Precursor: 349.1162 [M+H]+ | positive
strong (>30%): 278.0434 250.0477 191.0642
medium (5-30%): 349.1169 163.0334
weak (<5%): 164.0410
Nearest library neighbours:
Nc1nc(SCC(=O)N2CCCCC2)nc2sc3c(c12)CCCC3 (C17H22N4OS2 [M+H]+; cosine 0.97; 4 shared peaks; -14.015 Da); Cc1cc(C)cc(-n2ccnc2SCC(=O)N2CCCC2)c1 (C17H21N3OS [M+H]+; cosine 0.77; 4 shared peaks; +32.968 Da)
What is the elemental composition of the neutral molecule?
C16H20N4OS2
Best-matching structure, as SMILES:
Nc1nc(SCC(=O)NCC2CC2)nc2sc3c(c12)CCCC3
MS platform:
Bruker timsTOF Pro 2
CE:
stepped 20/40/60 eV
Collision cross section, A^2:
186.4
